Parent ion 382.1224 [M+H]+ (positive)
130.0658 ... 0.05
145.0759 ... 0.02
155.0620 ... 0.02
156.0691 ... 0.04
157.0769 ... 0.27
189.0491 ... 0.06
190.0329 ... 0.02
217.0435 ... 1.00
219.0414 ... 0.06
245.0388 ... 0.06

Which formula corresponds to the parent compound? C20H19N3O3S. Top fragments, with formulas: 217.0435 C11H9N2OS+, 189.0491 C10H9N2S+, 130.0658 C9H8N+. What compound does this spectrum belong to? N-(4-ethoxyphenyl)-2-[(3-oxo-4-phenyl-3,4-dihydropyrazin-2-yl)sulfanyl]acetamide. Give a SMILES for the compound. CCOc1ccc(NC(=O)CSc2nccn(-c3ccccc3)c2=O)cc1. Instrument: Bruker timsTOF Pro 2. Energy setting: 40 eV. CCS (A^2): 197.9.
